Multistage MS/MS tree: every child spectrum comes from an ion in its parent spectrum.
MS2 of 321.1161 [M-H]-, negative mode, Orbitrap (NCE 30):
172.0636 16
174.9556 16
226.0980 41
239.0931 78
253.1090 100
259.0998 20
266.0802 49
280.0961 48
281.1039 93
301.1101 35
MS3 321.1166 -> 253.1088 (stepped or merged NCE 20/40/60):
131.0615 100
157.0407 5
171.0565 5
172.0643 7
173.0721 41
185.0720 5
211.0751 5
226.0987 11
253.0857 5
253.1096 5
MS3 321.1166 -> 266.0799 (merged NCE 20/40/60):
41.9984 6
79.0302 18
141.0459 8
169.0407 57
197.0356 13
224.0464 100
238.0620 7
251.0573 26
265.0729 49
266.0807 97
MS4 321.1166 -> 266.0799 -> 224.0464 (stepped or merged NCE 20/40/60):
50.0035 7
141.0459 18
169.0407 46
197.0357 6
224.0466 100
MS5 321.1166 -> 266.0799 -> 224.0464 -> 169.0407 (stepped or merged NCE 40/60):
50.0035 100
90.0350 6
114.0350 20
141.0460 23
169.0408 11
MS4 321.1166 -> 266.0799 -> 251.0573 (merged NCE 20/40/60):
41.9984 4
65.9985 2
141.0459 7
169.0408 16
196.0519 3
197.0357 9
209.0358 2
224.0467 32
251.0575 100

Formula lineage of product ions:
C15H15F2N4O2- -(CH2F2O)-> C14H13N4O-
C15H15F2N4O2- -(CH5F2)-> C14H10N4O2- -(C2H4N)-> C12H6N3O2- -(C2HNO)-> C10H5N2O-
C15H15F2N4O2- -(CH5F2)-> C14H10N4O2- -(CH3)-> C13H7N4O2-
FORMULA	C15H16F2N4O2
SMILES	CC(=O)Nc1cc(C(=O)Nc2cnn(C)c2C(F)F)ccc1C
